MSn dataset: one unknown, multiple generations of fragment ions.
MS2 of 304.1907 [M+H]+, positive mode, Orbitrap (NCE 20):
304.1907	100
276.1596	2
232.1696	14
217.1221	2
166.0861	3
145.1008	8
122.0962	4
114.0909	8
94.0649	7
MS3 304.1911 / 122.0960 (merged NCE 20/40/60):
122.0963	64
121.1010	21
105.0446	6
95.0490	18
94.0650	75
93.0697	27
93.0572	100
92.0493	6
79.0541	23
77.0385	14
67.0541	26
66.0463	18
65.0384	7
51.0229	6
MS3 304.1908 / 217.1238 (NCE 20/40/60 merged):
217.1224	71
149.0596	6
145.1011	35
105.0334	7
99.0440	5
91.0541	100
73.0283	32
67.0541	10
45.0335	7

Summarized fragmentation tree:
C18H26NO3+, minus C10H14O3 gives C8H12N+
Q: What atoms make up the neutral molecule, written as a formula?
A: C18H25NO3
Q: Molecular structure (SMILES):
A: CCOC(=O)c1ccc(NC(=O)CCC2CCCCC2)cc1
Q: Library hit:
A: ethyl 4-[(3-cyclohexylpropanoyl)amino]benzoate
